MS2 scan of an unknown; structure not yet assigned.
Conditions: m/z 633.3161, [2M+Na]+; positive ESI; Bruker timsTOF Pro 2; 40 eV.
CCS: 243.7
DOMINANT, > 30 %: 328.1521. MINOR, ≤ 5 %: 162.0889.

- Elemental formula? C17H23NO4
- Which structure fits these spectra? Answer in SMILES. COC(C(=O)N1CCCCC1CCC(=O)O)c1ccccc1
